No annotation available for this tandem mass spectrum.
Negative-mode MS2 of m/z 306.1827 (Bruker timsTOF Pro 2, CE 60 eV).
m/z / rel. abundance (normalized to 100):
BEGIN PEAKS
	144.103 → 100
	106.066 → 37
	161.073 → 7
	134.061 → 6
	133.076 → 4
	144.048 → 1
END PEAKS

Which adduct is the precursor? [M-H]-. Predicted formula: C16H25N3O3. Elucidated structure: CC(C)(C)CN(CC(=O)O)C(=O)Cc1cnn2c1CCCC2.
